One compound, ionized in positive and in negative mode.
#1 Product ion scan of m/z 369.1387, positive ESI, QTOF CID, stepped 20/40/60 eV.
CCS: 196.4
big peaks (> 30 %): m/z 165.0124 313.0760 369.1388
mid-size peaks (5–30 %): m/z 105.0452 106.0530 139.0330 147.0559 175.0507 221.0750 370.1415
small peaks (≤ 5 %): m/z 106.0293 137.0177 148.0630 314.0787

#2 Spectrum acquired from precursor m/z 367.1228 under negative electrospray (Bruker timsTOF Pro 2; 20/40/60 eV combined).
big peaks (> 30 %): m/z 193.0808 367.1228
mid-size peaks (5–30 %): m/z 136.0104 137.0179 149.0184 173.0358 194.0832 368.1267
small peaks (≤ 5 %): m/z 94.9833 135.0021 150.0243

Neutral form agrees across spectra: 368.1314 from 369.1387 as [M+H]+, 368.1301 from 367.1228 as [M-H]-.
Question: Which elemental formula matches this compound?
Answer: C19H20N4O2S
Question: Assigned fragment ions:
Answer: from the [M-H]- precursor, 193.0808 C10H13N2S-; 173.0358 C9H5N2O2-; 149.0184 C7H5N2S-; 137.0179 C6H5N2S-; 136.0104 C6H4N2S-
Question: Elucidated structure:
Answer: CC(C)Cn1nc(C)c2cc(C(=O)Nc3ccc4oc(C)nc4c3)sc21
Question: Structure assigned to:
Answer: 3-methyl-N-(2-methyl-1,3-benzoxazol-5-yl)-1-(2-methylpropyl)-1H-thieno[2,3-c]pyrazole-5-carboxamide
